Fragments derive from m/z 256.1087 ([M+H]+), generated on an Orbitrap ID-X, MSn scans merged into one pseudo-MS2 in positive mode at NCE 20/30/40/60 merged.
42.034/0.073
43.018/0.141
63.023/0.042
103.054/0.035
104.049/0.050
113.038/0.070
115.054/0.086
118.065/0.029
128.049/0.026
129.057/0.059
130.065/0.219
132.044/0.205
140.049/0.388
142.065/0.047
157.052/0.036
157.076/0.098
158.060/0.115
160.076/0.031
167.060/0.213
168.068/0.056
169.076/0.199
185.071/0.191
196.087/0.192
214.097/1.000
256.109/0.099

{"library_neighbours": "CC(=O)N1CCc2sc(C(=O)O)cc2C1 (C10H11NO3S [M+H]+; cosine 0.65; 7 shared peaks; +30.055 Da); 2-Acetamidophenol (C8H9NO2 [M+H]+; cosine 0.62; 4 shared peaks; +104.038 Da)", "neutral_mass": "255.1008", "candidate_formulas": "C8H19Cl2N5 (-1.3 ppm), C14H13N3O2 (+2.5 ppm), C12H18NO3P (-3.9 ppm), C11H17ClF3N (+4.9 ppm); 9 CHNOPSFCl formulas within 5 ppm", "formula": "C14H13N3O2", "groups": "amide; lactam; nitrile; benzene ring; pyrrolidine", "smiles": "C(#N)C1CN(C(C)=O)CC12C(=O)Nc1ccccc12"}
